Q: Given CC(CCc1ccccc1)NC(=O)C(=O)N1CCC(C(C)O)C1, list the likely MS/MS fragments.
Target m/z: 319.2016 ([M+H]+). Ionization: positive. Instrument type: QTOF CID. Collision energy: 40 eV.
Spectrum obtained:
70.0765 (4), 81.0714 (4), 91.0551 (81), 96.0817 (5), 98.0974 (100), 99.0811 (6), 105.0697 (3), 124.0759 (22), 124.0895 (4), 142.0879 (27), 158.0942 (4), 158.1178 (3)
CCS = 172.4
